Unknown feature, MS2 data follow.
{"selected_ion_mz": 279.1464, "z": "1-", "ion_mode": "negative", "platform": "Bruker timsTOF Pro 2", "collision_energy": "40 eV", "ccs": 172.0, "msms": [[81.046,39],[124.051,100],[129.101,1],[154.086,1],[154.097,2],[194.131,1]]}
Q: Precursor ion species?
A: [M-H]-
Q: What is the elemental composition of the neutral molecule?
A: C13H20N4O3
Q: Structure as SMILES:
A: CC(=O)NC(CC(C)C)C(=O)Nc1cc(C)[nH]c(=O)n1
